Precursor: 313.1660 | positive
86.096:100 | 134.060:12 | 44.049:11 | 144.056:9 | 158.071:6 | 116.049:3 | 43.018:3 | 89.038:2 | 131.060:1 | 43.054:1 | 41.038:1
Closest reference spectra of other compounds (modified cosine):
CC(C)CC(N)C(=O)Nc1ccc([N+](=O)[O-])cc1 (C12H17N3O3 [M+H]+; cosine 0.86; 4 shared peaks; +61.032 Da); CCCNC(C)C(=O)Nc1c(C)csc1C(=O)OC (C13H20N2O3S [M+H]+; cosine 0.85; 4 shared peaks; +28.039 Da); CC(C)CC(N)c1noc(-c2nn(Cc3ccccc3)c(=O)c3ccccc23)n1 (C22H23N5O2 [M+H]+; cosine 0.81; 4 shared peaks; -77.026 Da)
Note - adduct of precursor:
[M+H]+
Candidate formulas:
C17H20N4O2 (+0.3 ppm), C9H22ClFN8O (-0.6 ppm), C13H25FO7 (+0.9 ppm); 16 CHNOPSFCl formulas within 5 ppm
Q: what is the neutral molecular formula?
C17H20N4O2
Which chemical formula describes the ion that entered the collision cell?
C17H21N4O2+
Identify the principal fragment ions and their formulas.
158.071 C9H8N3+; 86.096 C5H12N+; 44.049 C2H6N+
What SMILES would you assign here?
CC(=O)NC(CC(C)C)c1nc(-c2ccc3[nH]ccc3c2)no1
Which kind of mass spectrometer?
Orbitrap ID-X
Collision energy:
60% (normalized)
